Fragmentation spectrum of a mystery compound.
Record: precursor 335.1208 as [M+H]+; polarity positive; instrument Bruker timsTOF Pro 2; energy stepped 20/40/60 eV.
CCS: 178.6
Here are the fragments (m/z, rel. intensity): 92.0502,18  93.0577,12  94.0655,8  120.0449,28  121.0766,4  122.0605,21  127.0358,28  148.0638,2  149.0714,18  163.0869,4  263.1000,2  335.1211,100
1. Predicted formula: C17H16F2N2O3
2. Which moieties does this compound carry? carboxylic acid; amide; benzene ring; pyridine; aryl fluoride
3. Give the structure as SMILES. Cc1ccc(C(=O)N(CCC(=O)O)Cc2ccc(F)c(F)c2)cn1
